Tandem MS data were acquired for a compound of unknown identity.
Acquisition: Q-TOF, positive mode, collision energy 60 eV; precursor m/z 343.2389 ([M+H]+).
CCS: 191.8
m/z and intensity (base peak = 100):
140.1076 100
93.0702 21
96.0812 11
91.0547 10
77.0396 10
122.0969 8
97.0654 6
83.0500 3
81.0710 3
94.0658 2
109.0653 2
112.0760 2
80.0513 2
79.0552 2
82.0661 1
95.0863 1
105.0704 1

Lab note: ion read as [M+H]+, so M = 343.2389 - 1.0073 = 342.2316 Da.
Accurate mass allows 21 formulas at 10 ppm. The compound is C21H30N2O2 (+2.6 ppm, 8 rings plus double bonds).
Fragment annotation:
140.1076 C8H14NO+, loss of C13H17NO
122.0969 C8H12N+, loss of C13H19NO2
97.0654 C6H9O+, loss of C15H22N2O
96.0812 C6H10N+, loss of C15H21NO2
93.0702 C7H9+, loss of C14H22N2O2
91.0547 C7H7+, loss of C14H24N2O2; benzyl/tropylium
83.0500 C5H7O+, loss of C16H24N2O
81.0710 C6H9+, loss of C15H22N2O2
77.0396 C6H5+, loss of C15H26N2O2; phenyl
Interpreted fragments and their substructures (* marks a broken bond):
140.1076 *CN1CCC2CCC(O)C21
122.0969 *CN1CCC2CCC(*)C21
97.0654 *CC1CCC(O)C1*
96.0812 *CC1CCN(*)CC1
Structure: O=C(CN1CCC2CCC(O)C21)N1CCC(Cc2ccccc2)CC1 (C21H30N2O2).
